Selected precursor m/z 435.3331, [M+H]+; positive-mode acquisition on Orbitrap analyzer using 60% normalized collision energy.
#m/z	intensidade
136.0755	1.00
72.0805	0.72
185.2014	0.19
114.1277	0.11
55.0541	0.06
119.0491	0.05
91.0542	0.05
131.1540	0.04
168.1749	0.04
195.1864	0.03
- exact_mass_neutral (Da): 434.3257
- Formula: C24H42N4O3
- Major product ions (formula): 185.2014 C11H25N2+; 136.0755 C8H10NO+; 72.0805 C4H10N+
- m/z 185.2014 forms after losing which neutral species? C13H18N2O3
- Give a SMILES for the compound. CCCC(=O)NC(Cc1ccc(O)cc1)C(=O)NCCCCCCCNCCCCN
- Identity: Philanthotoxin-74
